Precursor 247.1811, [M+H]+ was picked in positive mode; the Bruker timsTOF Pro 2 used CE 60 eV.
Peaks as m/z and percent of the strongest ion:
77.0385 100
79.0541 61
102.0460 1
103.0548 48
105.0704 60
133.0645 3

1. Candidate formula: C15H22N2O
2. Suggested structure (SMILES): Cc1cc(C)cc(C(=O)N2CCC(CN)CC2)c1
3. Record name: 1-[1-(3,5-dimethylbenzoyl)piperidin-4-yl]methanamine
